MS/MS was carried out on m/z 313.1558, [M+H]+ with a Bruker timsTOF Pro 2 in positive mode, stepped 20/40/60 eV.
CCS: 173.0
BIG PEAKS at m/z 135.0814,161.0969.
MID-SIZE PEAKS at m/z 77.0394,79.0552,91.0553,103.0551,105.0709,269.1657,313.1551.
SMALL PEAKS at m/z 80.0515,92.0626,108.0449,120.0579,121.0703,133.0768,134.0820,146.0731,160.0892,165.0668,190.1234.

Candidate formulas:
C18H20N2O3 (+3.6 ppm), C10H25ClN6OS (-4.4 ppm), C14H26ClFO4 (-5.9 ppm), C15H21F5O (-8.8 ppm); 36 CHNOPSFCl formulas within 10 ppm
Based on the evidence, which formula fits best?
C18H20N2O3
What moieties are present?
carboxylic acid, methoxy, tertiary amine, benzene ring, pyridine
Deduced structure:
COc1ccc2c(c1)CCCN(C(C(=O)O)c1cccnc1)C2
